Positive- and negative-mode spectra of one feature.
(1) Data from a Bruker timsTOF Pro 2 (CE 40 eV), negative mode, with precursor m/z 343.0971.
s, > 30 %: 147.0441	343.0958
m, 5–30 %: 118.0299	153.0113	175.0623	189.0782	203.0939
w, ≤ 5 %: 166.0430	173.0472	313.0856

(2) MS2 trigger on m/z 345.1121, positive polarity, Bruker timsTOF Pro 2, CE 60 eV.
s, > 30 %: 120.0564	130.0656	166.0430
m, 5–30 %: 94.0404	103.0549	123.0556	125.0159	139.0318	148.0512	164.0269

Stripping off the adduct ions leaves 344.1044 from 343.0971 as [M-H]-, 344.1048 from 345.1121 as [M+H]+.
Formula: C17H17ClN4O2
Fragments: from the [M+H]+ precursor, 166.0430 C9H9ClN+, 164.0269 C9H7ClN+, 130.0656 C9H8N+, 125.0159 C7H6Cl+, 120.0564 C6H6N3+
Smiles: c12ccnn1c(=O)cc(CN1CCOC(c3ccc(Cl)cc3)C1)[nH]2
